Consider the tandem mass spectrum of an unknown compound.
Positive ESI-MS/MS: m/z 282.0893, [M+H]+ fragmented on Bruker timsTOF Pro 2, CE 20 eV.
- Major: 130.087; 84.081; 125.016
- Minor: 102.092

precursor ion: C14H17ClNO3+
fragments: 130.087 C6H12NO2+; 125.016 C7H6Cl+; 102.092 C5H12NO+; 84.081 C5H10N+
formula: C14H16ClNO3
rdbe: 7
groups: carboxylic acid; amide; benzene ring; aryl chloride
smiles: CC(C(=O)O)N(C(=O)Cc1ccc(Cl)cc1)C1CC1
